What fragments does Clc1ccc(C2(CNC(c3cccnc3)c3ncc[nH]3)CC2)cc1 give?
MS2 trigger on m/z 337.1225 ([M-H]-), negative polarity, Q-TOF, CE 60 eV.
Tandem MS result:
# m/z	Intensität	Zuordnung
158.073	12.5	C9H8N3-
157.065	100.0	C9H7N3-
156.056	52.5	C9H6N3-
92.027	2.1
78.035	2.7	C5H4N-
Collision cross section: 184.6
